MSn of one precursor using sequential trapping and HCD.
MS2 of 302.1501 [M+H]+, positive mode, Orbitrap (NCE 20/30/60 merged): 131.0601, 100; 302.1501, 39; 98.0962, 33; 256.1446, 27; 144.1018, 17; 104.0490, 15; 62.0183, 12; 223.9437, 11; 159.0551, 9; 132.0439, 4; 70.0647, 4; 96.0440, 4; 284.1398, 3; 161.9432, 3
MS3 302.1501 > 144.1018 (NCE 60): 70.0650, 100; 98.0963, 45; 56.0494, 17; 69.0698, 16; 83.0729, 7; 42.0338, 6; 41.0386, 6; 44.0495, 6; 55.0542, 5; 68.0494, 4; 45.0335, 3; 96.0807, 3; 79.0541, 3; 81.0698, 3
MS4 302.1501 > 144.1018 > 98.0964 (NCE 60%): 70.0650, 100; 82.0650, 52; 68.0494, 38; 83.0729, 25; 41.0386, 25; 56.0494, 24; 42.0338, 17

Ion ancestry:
C16H20N3O3+ -(C9H6N2O)-> C7H14NO2+ -(CH2O2)-> C6H12N+
1. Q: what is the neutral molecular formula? C16H19N3O3
2. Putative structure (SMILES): c1(CC(=O)N2CCCC(C)(C(=O)O)C2)cnn2ccccc12
